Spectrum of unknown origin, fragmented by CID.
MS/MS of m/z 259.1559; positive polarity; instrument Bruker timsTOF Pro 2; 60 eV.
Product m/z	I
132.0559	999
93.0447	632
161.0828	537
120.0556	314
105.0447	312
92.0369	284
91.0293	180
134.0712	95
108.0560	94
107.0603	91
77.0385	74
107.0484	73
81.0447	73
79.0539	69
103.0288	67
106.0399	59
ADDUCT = [M+H]+
FRAGMENTS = 161.0828 C8H9N4+; 134.0712 C7H8N3+; 132.0559 C7H6N3+; 120.0556 C6H6N3+; 107.0484 C7H7O+; 103.0288 C6H3N2+; 79.0539 C6H7+; 77.0385 C6H5+
FORMULA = C14H18N4O
GROUPS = aniline nitrogen; pyrrolidine; pyrimidine
SMILES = Cc1nc(N2CCC3(CCOC3)C2)c2cc[nH]c2n1
